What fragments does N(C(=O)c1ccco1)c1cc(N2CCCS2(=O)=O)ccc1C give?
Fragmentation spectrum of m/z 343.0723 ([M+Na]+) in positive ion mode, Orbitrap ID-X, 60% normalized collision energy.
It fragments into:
56.049	30	C3H6N+
70.065	23
102.046	15	C8H6+
122.060	15
139.012	55
140.070	100
140.082	13
162.970	27
176.986	98
246.008	12	C11H6N2O3S+
